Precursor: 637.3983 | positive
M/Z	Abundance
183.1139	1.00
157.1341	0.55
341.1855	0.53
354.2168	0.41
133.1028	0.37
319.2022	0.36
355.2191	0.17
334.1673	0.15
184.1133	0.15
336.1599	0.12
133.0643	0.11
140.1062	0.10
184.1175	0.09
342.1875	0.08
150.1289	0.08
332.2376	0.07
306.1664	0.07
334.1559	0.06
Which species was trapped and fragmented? [2M+H]+. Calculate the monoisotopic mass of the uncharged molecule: 318.1943. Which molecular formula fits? C18H26N2O3. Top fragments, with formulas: 183.1139 C9H15N2O2+, 157.1341 C8H17N2O+, 133.1028 C10H13+. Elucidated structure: C(C)Oc1ccccc1C(CC(=O)N1CCCCC1)NC(C)=O. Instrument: Bruker timsTOF Pro 2. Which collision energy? 40 eV. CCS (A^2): 247.8.
